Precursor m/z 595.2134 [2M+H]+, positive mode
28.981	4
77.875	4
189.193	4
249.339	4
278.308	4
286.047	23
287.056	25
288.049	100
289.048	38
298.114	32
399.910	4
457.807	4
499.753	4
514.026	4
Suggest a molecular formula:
C14H19NO4S
Instrument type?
Bruker timsTOF Pro 2
Which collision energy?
20 eV
CCS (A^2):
224.4
